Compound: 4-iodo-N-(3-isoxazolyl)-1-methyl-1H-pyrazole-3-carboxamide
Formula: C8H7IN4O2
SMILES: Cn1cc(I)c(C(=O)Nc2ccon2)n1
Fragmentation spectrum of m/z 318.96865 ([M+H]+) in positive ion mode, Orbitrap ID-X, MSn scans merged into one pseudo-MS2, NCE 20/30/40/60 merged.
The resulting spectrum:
43.02907 9
53.02593 6
80.03672 21 C4H4N2+
108.03169 26 C5H4N2O+
234.93601 100 C5H4IN2O+
252.94650 44
318.96876 5 C8H8IN4O2+
